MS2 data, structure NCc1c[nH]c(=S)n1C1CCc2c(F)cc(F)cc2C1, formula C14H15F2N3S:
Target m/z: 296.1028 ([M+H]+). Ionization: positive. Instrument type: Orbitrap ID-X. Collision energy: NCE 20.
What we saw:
113.0167 100
296.1030 35
130.0433 24
167.0668 10
